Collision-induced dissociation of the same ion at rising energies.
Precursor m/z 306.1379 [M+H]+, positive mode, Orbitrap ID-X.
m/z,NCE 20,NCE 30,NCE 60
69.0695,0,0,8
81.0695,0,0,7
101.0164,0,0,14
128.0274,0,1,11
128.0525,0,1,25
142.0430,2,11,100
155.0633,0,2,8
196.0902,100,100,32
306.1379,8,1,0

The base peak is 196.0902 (C9H14N3S+) when the collision energy is low and 142.0430 (C5H8N3S+) when it is high.
Question: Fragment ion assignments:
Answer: 196.0902 C9H14N3S+, 142.0430 C5H8N3S+, 128.0274 C4H6N3S+, 101.0164 C3H5N2S+
Question: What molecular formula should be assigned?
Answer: C14H19N5OS
Question: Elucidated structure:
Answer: Cc1cnc(OCC2CCCN(c3nc(C)ns3)C2)nc1
